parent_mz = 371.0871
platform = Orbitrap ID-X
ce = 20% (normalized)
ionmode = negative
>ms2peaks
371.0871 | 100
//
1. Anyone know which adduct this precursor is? [M-H]-
2. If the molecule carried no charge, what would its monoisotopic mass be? 372.0944
3. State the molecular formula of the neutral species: C19H17FN2O3S
4. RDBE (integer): 12
5. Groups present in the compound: sulfonamide, benzene ring, pyridine, aryl fluoride
6. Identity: 6-[(6-fluoro-8-methyl-1,2,3,4-tetrahydroisoquinolin-2-yl)sulfonyl]-1,2-dihydroquinolin-2-one
7. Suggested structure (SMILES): Cc1cc(F)cc2c1CN(S(=O)(=O)c1ccc3[nH]c(=O)ccc3c1)CC2
